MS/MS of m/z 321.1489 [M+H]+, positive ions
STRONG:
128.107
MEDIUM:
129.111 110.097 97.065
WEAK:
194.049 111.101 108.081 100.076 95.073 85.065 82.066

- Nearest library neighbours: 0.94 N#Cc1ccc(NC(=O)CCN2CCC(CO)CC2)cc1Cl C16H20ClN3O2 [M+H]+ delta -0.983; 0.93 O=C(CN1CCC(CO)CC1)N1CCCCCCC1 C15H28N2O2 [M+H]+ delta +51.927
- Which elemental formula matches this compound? C16H21ClN4O
- Proposed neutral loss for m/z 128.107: C9H8ClN3
- Calc. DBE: 8
- What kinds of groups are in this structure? alcohol; tertiary amine; benzene ring; aryl chloride
- Structure, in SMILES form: Cn1c(CN2CCCC(O)CC2)nnc1-c1ccc(Cl)cc1
- Which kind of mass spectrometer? Bruker timsTOF Pro 2
- Collision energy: 40 eV
- CCS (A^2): 179.2
